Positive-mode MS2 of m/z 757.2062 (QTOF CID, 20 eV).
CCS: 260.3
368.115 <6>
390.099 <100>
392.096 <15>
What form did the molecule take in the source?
[2M+Na]+
What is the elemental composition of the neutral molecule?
C20H18ClN3O2
